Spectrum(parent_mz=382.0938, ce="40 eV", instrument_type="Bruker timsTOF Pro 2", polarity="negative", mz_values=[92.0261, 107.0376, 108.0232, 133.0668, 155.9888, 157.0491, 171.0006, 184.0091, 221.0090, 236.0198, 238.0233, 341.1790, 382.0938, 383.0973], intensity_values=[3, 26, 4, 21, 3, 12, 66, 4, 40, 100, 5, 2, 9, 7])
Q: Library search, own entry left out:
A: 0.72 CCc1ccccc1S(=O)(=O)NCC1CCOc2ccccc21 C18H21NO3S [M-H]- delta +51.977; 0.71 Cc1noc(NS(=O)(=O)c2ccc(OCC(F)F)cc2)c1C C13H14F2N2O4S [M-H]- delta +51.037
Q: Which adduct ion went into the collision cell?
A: [M-H]-
Q: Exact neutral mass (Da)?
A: 383.1003
Q: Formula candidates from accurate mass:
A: C18H19F2NO4S (+2.1 ppm), C20H21Cl2F2N (-2.2 ppm), C12H24F3NO5S2 (-9.7 ppm); 136 CHNOPSFCl formulas within 10 ppm
Q: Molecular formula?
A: C18H19F2NO4S
Q: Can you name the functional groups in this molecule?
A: sulfonamide, benzene ring
Q: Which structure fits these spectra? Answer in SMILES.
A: O=S(=O)(NCC1CCOc2ccccc21)c1ccc(OCC(F)F)cc1
